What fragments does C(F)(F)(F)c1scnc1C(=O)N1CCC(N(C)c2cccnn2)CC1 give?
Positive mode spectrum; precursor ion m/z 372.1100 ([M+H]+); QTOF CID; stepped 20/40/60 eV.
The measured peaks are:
strong (>30%): 179.973 [C5HF3NOS+] 372.111 [C15H17F3N5OS+]
medium (5-30%): 110.070 [C5H8N3+] 151.978 [C4HF3NS+] 209.000 [C6H4F3N2OS+] 243.041 [C10H9F2N2OS+] 263.047 [C10H10F3N2OS+]
weak (<5%): 124.967 197.984 [C8H2F2NOS+]
